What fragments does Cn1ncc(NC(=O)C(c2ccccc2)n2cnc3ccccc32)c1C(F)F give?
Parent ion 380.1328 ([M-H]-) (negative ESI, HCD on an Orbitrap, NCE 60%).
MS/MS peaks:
102.035 = 95 C7H4N-
117.046 = 11 C7H5N2-
127.030 = 6 C8H3N2-
129.046 = 89 C8H5N2-
147.056 = 36
205.077 = 17 C14H9N2-
206.085 = 13
207.093 = 100 C14H11N2-
